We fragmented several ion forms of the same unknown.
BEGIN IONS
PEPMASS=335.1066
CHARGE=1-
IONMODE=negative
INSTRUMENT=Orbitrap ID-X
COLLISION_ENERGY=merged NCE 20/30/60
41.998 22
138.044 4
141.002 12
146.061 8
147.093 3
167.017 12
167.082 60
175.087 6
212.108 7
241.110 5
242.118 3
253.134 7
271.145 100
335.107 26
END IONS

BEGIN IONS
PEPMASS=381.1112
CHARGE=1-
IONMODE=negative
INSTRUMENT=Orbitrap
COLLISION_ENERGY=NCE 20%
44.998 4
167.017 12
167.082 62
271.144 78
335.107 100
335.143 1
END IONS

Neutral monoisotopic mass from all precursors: 336.1139 from 335.1066 as [M-H]-; 336.1130 from 381.1112 as [M+HCOO]-.
Q: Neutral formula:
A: C16H20N2O4S
Q: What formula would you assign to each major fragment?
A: from the [M+HCOO]- precursor, 335.107 C16H19N2O4S-; 271.144 C16H19N2O2-; 167.082 C8H11N2O2-; 167.017 C8H7O2S-
Q: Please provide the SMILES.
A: CNC(=O)C1(NC(=O)C2Cc3ccccc3S2(=O)=O)CCCC1
